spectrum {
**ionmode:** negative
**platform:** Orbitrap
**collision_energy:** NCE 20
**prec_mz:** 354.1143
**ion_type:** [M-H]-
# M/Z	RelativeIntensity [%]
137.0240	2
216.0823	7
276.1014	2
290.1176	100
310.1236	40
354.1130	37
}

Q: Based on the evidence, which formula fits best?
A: C20H18FNO4
Q: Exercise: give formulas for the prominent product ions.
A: 310.1236 C19H17FNO2-; 290.1176 C19H16NO2-
Q: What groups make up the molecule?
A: carboxylic acid; amide; methoxy; benzene ring; aryl fluoride
Q: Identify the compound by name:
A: Vidofludimus
Q: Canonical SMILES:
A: COc1cccc(-c2ccc(NC(=O)C3=C(C(=O)O)CCC3)c(F)c2)c1
